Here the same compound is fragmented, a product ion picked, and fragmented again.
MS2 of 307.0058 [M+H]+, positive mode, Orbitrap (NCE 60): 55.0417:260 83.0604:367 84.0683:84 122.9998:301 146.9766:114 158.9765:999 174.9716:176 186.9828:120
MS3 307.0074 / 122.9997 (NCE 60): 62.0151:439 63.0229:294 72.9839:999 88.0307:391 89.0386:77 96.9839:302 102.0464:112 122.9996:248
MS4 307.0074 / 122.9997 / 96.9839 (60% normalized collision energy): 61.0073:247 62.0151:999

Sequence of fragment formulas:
C11H13Cl2N2O2S+, minus C4H9ClN2O2S gives C7H4Cl+, minus C2H2 gives C5H2Cl+
Give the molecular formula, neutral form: C11H12Cl2N2O2S
SMILES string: CC1=NCCN1S(=O)(=O)c1cc(C)c(Cl)cc1Cl
